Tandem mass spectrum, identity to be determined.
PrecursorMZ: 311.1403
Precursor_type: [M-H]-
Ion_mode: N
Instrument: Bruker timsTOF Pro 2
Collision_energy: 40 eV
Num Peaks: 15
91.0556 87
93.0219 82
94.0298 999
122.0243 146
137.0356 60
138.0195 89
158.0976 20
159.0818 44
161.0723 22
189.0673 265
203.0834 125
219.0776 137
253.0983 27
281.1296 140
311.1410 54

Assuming [M-H]-, subtracting the adduct gives 311.1403 + 1.0073 = 312.1476 Da for the neutral.
38 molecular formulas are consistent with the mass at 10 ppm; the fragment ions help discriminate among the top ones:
C18H20N2O3 +0.6 ppm, 100%
C15H21FN2O4 -3.1 ppm, 99%
C13H21ClN6O +3.3 ppm, 100%
C12H21N6O2P +3.9 ppm, 96%
C11H17FN8O2 +5.5 ppm, 90%
Candidate C18H20N2O3 preferred (+0.6 ppm, RDBE 10); candidates such as C13H21ClN6O achieve the same coverage only with more heteroatom kinds.
Top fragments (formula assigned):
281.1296 C17H17N2O2-, loss of formaldehyde (CH2O)
219.0776 C11H11N2O3-, loss of toluene (C7H8)
203.0834 C11H11N2O2-, loss of C7H8O
189.0673 C10H9N2O2-, loss of C8H10O
122.0243 C6H4NO2-, loss of C12H15NO
94.0298 C5H4NO-, loss of C13H15NO2
91.0556 C7H7-, loss of C11H12N2O3
Give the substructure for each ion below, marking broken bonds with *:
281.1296 *C1(Cc2ccccc2)CCCN1C(=O)c1cc[nH]c(=O)c1
219.0776 *C1(CO)CCCN1C(=O)c1cc[nH]c(=O)c1
189.0673 *C1(*)CCCN1C(=O)c1cc[nH]c(=O)c1
122.0243 *C(=O)c1cc[nH]c(=O)c1
Pretty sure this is c1(=O)cc(C(=O)N2CCCC2(CO)Cc2ccccc2)cc[nH]1 - formula checks out as C18H20N2O3.
